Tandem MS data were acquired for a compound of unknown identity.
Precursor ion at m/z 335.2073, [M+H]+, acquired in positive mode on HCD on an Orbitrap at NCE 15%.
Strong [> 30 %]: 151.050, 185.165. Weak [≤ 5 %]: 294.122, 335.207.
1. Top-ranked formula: C17H26N4O3
2. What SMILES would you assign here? COc1cc(NC(=O)N2CCN(C3CCOCC3)CC2C)ccn1
